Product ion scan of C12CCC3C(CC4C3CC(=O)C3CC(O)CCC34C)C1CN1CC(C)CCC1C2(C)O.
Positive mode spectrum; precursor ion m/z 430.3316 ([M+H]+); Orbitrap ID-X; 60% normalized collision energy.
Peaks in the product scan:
- BIG PEAKS: 412.3212 [C27H42NO2+]
- MID-SIZE PEAKS: 98.0960 [C6H12N+] / 112.1117 [C7H14N+]
- SMALL PEAKS: 95.0849 [C7H11+] / 93.0692 / 175.1479 [C13H19+] / 430.3318 [C27H44NO3+]
